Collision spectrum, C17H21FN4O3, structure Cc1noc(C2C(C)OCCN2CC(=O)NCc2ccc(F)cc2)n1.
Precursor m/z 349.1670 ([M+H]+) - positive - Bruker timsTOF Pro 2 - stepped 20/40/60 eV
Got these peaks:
84.0446/0.04 99.0682/0.06 109.0454/0.06 112.0764/0.78 265.1357/1.00
CCS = 181.6
